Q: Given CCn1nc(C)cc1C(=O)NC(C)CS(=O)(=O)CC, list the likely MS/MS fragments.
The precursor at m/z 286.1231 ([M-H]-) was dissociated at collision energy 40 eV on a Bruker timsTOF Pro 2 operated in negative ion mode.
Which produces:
# above 30% of base peak
63.963 93.002 78.986
# 5-30%
107.017
# below 5%
64.971
